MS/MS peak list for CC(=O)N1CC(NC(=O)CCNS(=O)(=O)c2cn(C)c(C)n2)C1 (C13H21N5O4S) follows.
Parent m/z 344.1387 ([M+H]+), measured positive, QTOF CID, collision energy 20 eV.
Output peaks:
110.060 27 C6H8NO+
116.071 29
127.087 27 C6H11N2O+
128.071 38
151.087 22 C8H11N2O+
159.023 73
169.098 999 C8H13N2O2+
176.049 549
188.050 22 C6H10N3O2S+
344.139 107 C13H22N5O4S+
CCS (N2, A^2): 172.1
